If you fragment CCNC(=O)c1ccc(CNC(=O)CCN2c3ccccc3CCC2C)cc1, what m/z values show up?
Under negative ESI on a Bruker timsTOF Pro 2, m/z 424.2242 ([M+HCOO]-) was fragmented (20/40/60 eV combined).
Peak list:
130.0672 = 20, 146.0930 = 51, 146.0991 = 119, 217.1360 = 474, 378.2186 = 1000
